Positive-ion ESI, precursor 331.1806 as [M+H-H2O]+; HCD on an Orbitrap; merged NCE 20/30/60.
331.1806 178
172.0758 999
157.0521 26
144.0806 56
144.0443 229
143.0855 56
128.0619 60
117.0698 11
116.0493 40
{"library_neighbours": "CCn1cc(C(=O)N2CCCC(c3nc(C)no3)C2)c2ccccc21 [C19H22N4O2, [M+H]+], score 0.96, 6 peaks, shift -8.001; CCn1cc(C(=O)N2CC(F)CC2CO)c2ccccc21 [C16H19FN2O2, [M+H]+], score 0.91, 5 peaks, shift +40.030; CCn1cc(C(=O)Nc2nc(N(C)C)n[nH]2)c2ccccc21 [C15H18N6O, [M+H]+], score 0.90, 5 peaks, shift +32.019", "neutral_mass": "348.1838", "formula": "C22H24N2O2", "fragments": "172.0758 C11H10NO+, 144.0443 C9H6NO+, 128.0619 C10H8+", "groups": "amide, alcohol, benzene ring, indole", "smiles": "CCn1cc(C(=O)NCC2(C(O)c3ccccc3)CC2)c2ccccc21"}
